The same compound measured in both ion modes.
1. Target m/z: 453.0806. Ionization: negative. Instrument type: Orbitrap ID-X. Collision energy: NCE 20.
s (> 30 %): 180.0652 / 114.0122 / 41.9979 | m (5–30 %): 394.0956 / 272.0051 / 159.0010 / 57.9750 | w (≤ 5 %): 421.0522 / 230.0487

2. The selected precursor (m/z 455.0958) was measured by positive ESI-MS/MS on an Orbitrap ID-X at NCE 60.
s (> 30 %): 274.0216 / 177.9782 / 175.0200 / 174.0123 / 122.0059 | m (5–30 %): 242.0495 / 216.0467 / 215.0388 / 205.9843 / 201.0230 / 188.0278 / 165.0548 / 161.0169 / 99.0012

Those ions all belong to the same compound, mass 454.0879 from 453.0806 as [M-H]-, 454.0885 from 455.0958 as [M+H]+.
Formula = C20H18N6O3S2
Fragments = from the [M-H]- precursor, 41.9979 CNO-
Smiles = COc1cccc(OC)c1C(=O)NC(=S)Nc1cccc(-c2nn3c(C)nnc3s2)c1
